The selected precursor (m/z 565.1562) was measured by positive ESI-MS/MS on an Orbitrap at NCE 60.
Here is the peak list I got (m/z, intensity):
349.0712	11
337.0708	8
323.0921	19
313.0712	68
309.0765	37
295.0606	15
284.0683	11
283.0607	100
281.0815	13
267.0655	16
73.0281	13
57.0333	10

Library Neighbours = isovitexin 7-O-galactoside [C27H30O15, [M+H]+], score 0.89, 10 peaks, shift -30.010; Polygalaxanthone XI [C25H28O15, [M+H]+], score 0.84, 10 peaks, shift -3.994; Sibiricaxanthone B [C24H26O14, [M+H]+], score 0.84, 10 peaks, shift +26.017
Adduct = [M+H]+
Neutral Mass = 564.1479
Candidate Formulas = C31H24F4N2O2S (-1.0 ppm), C33H26Cl2N4O (+1.0 ppm), C18H35Cl2F4N4O3PS (+1.5 ppm), C26H28O14 (+1.8 ppm); 388 CHNOPSFCl formulas within 5 ppm
Formula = C26H28O14
Class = Flavonoid glycosides
Smiles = O=c1cc(-c2ccc(O)cc2)oc2cc(O)c(C3OC(CO)C(O)C(O)C3OC3OCC(O)C(O)C3O)c(O)c12
Name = Isovitexin 2''-O-arabinoside
